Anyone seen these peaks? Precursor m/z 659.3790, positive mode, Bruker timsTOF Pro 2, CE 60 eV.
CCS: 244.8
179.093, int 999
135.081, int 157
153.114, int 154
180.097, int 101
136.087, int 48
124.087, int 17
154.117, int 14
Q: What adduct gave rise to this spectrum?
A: [2M+H]+
Q: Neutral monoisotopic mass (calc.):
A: 329.1852
Q: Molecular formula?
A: C17H23N5O2
Q: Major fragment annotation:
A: 179.093 C8H11N4O+; 153.114 C7H13N4+; 135.081 C9H11O+
Q: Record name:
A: 1-[(4-methoxy-3-methylphenyl)methyl]-3-(2-{5H,6H,7H-pyrrolo[2,1-c][1,2,4]triazol-3-yl}ethyl)urea
Q: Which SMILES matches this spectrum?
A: COc1ccc(CNC(=O)NCCc2nnc3n2CCC3)cc1C
